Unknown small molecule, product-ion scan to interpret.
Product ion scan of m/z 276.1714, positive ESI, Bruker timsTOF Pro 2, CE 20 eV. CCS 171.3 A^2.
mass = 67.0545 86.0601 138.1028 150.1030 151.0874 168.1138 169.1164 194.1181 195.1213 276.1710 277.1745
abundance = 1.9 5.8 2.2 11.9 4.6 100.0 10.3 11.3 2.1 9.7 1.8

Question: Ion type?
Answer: [M+H]+
Question: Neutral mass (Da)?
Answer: 275.1634
Question: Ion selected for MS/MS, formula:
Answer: C15H22N3O2+
Question: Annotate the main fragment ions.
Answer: 194.1181 C11H16NO2+, 168.1138 C8H14N3O+, 150.1030 C8H12N3+
Question: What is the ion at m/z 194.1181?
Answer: C11H16NO2+
Question: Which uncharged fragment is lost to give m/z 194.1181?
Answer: C4H6N2
Question: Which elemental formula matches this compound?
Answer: C15H21N3O2
Question: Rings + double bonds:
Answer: 7
Question: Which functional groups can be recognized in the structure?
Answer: amide; pyrazole
Question: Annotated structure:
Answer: Cn1cc(C2OCCC2NC(=O)CC2C=CCC2)cn1
